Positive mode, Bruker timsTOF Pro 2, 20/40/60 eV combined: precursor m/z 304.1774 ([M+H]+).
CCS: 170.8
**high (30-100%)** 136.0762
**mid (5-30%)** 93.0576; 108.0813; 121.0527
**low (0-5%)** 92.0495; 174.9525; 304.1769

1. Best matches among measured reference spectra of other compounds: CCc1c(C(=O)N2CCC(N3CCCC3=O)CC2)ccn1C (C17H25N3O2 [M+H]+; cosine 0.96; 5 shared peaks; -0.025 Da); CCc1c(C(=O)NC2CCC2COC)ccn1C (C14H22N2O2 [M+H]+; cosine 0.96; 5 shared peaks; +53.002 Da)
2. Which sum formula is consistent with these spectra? C15H21N5O2
3. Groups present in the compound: amide; methoxy; pyrrolidine
4. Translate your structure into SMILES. n1(C)ccc(C(=O)N2CC(OC)C(c3c[nH]nn3)C2)c1CC
